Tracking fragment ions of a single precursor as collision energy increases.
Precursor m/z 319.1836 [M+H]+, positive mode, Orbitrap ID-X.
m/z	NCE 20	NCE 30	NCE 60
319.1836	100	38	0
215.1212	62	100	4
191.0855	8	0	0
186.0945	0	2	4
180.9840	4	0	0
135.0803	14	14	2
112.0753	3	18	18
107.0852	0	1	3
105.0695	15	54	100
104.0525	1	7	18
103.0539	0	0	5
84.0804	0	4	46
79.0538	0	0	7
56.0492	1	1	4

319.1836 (C18H27N2OS+) dominates at low energy and 105.0695 (C8H9+) at high energy.
{"formula": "C18H26N2OS", "smiles": "CC(c1ccccc1)N1CCCC(C(=O)N2CCSCC2)C1"}
